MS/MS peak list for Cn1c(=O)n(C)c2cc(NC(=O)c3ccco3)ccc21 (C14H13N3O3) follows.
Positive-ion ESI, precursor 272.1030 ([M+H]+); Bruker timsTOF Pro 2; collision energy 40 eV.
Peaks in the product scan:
High [30-100%] at m/z 95.013 162.068 204.078 272.104 177.090.
Mid [5-30%] at m/z 164.059 176.083 228.077 107.061 189.054 257.080 135.057 179.083 203.082 230.094 200.082.
Ion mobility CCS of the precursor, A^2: 164.4
